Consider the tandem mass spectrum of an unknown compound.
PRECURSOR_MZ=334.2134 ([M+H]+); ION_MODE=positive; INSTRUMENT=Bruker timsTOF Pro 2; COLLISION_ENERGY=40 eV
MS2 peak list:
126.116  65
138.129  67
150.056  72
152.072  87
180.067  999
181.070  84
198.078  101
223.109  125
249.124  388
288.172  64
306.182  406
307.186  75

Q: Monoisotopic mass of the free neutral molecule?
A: 333.2052
Q: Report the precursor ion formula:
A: C18H28N3O3+
Q: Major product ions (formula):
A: 306.182 C16H24N3O3+; 249.124 C13H17N2O3+; 223.109 C11H15N2O3+; 180.067 C9H10NO3+; 152.072 C8H10NO2+
Q: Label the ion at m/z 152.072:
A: C8H10NO2+
Q: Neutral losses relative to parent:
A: C2H4 (ethylene) to 306.182, C5H11N (piperidine) to 249.124
Q: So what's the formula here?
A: C18H27N3O3
Q: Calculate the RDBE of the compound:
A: 7
Q: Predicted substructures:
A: amide, tertiary amine, piperidine, pyrrolidine
Q: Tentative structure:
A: O=C(c1coc(C2CCOCC2)n1)N1CCC(N2CCCCC2)C1
Q: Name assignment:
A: 1-{1-[2-(oxan-4-yl)-1,3-oxazole-4-carbonyl]pyrrolidin-3-yl}piperidine
